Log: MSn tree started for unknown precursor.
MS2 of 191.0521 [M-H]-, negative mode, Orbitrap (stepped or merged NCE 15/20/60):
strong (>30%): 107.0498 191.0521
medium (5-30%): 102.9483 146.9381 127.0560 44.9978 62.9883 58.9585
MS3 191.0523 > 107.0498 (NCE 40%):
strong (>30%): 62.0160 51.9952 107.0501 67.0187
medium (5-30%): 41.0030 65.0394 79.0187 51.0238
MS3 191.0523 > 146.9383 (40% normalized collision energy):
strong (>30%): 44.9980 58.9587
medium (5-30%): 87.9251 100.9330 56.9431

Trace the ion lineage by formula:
C8H9F2O3- -(CH2F2O2)-> C7H7O-
Molecular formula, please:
C8H10F2O3
Annotation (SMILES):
CC1(C(=O)O)CCOC12CC2(F)F
